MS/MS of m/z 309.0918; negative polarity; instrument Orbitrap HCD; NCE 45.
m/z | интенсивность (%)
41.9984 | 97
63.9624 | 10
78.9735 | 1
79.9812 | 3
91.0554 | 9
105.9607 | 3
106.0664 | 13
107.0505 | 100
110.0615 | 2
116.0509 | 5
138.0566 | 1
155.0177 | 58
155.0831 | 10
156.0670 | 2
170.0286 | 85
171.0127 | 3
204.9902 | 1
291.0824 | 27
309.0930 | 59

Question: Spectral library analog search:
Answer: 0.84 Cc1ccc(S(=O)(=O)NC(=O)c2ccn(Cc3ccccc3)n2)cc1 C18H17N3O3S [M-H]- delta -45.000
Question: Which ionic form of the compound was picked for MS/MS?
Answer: [M-H]-
Question: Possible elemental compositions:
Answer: C14H15F5O2 (-0.5 ppm), C14H18N2O4S (+1.1 ppm), C14H16ClFN4O (-1.9 ppm), C11H19FN2O5S (-2.6 ppm); 30 CHNOPSFCl formulas within 5 ppm
Question: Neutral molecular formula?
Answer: C14H18N2O4S
Question: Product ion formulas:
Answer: 291.0824 C14H15N2O3S-, 170.0286 C7H8NO2S-, 155.0177 C7H7O2S-, 63.9624 O2S-, 41.9984 CNO-
Question: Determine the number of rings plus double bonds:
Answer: 7
Question: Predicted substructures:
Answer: amide, lactam, sulfonamide, benzene ring
Question: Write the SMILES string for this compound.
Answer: Cc1ccccc1S(=O)(=O)NC(=O)C1CCN(C)C(=O)C1
